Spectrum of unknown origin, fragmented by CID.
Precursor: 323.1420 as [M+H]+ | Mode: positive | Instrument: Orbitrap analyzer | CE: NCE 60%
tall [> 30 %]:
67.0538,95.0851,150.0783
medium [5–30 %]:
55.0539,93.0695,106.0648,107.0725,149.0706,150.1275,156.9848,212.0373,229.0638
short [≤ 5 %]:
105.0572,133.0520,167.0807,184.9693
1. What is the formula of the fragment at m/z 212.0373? C9H10NO3S+
2. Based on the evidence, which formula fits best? C16H22N2O3S
3. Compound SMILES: CN(c1ccc(C(=O)NC2CC3CCC2C3)cc1)S(C)(=O)=O
4. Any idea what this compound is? N-bicyclo[2.2.1]hept-2-yl-4-[methyl(methylsulfonyl)amino]benzamide
